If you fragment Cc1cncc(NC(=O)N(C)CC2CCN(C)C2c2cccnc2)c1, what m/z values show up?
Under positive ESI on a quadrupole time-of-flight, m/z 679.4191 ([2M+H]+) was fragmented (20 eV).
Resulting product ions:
mz=340.2141 int=100 C19H26N5O+
mz=206.1673 int=10
mz=207.1751 int=6
mz=207.1609 int=4 C11H19N4+
CCS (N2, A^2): 255.9
